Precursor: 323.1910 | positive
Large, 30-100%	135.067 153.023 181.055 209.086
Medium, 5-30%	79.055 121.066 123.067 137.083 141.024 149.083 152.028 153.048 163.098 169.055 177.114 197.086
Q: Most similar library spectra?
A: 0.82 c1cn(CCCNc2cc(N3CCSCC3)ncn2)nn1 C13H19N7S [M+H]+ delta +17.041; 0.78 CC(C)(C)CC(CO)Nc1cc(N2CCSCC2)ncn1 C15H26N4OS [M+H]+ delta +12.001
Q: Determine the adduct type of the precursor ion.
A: [M+H]+
Q: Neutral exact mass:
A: 322.1827
Q: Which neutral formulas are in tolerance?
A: C21H23FN2 (-2.5 ppm), C16H26N4OS (+3.1 ppm), C15H30O5S (+7.2 ppm), C13H22N8O2 (-8.8 ppm), C15H25F3N2O2 (-9.6 ppm); 24 CHNOPSFCl formulas within 10 ppm
Q: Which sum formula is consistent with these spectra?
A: C16H26N4OS
Q: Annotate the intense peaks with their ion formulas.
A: 209.086 C9H13N4S+; 181.055 C7H9N4S+; 149.083 C7H9N4+; 137.083 C6H9N4+; 135.067 C6H7N4+
Q: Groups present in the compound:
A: thioether; pyrimidine
Q: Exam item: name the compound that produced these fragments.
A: N-[2-(3-ethoxycyclobutyl)ethyl]-6-(thiomorpholin-4-yl)pyrimidin-4-amine
Q: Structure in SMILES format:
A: c1nc(NCCC2CC(OCC)C2)cc(N2CCSCC2)n1
Q: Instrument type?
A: Bruker timsTOF Pro 2
Q: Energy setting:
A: 60 eV
Q: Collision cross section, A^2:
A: 182.2
